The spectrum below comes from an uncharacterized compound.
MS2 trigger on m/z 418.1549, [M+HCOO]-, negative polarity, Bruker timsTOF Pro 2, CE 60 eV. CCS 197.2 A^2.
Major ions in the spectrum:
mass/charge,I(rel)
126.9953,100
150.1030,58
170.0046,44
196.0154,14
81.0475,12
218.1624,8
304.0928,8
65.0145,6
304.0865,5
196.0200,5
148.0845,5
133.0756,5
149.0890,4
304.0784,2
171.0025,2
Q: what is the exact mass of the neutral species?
373.1557
Elemental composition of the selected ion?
C21H25ClN3O4-
Top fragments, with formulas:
304.0865 C15H15ClN3O2-, 150.1030 C8H12N3-, 133.0756 C8H9N2-, 126.9953 C6H4ClO-, 81.0475 C4H5N2-, 65.0145 C3HN2-
Peak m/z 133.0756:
C8H9N2-
Neutral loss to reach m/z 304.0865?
C6H10O2
Neutral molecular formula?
C20H24ClN3O2
Ring/double-bond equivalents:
10
Structural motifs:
amide; benzene ring; piperidine; pyrazole; aryl chloride
Structure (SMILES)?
O=C(c1cc(Cl)ccc1OC1CCCC1)N1CCCC(c2ccn[nH]2)C1
Exam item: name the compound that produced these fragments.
1-[5-chloro-2-(cyclopentyloxy)benzoyl]-3-(1H-pyrazol-5-yl)piperidine
